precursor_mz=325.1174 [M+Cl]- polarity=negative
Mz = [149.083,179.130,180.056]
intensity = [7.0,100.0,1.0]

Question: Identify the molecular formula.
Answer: C13H18N6O2
Question: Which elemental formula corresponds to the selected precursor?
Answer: C13H18ClN6O2-
Question: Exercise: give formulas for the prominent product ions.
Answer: 179.130 C9H15N4-; 149.083 C7H9N4-
Question: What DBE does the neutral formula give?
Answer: 8
Question: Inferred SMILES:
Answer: c1c[nH]c(C2CN(C(=O)Nc3ccon3)CCN2CC)n1
Question: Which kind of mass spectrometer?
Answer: Bruker timsTOF Pro 2
Question: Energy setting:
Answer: 40 eV
